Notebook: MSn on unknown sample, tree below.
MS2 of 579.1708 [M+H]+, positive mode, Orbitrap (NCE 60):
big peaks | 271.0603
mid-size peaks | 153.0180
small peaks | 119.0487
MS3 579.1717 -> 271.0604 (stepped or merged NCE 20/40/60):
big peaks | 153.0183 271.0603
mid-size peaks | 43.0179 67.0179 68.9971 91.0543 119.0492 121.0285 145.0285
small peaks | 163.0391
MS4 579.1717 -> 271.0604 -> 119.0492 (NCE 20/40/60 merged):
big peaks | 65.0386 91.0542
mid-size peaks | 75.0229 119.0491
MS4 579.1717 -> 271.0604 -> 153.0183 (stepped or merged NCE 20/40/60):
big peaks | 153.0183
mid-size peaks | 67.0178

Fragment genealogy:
C27H31O14+ -(C12H20O9)-> C15H11O5+ -(C7H4O4)-> C8H7O+
C27H31O14+ -(C12H20O9)-> C15H11O5+ -(C8H6O)-> C7H5O4+
Question: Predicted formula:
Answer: C27H30O14
Question: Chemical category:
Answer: Phenylpropanoids and polyketides > Flavonoids > Flavonoid glycosides
Question: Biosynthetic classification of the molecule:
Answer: Shikimates and Phenylpropanoids / Flavonoids / Flavones
Question: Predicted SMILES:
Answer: CC1OC(OC2C(Oc3cc(O)c4c(=O)cc(-c5ccc(O)cc5)oc4c3)OC(CO)C(O)C2O)C(O)C(O)C1O
Question: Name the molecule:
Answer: Rhoifolin
